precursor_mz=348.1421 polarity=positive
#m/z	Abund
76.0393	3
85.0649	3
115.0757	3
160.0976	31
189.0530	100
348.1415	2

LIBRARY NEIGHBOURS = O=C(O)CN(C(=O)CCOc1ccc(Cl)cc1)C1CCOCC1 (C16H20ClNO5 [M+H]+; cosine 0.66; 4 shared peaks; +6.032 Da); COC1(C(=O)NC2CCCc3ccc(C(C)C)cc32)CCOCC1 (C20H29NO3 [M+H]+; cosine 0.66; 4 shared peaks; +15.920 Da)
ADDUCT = [M+H]+
CANDIDATE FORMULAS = C11H26NO9P (+0.9 ppm), C16H20F3NO4 (+1.1 ppm), C14H25N3O3S2 (+3.1 ppm), C14H17F4N5O (-6.0 ppm); 65 CHNOPSFCl formulas within 10 ppm
FORMULA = C16H20F3NO4
FRAGMENTS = 189.0530 C9H8F3O+; 160.0976 C7H14NO3+
SMILES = CC(NC(=O)COCC1CCOC1)c1ccc(OC(F)(F)F)cc1
INSTRUMENT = Bruker timsTOF Pro 2
COLLISION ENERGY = 20 eV
CCS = 181.1
